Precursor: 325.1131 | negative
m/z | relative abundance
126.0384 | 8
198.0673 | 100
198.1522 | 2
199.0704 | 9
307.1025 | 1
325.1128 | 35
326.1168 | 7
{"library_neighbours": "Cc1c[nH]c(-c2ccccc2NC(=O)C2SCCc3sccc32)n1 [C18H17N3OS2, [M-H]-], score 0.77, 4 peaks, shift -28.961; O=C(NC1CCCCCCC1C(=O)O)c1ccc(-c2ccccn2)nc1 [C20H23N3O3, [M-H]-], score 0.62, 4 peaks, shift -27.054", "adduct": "[M-H]-", "neutral_mass": "326.1201", "formula": "C17H18N4OS", "fragments": "198.0673 C11H8N3O-, 126.0384 C6H8NS-", "smiles": "CCCc1ncc(C(=O)Nc2ccccc2-c2nc(C)c[nH]2)s1", "instrument": "Bruker timsTOF Pro 2", "collision_energy": "20 eV", "ccs": "181.3"}
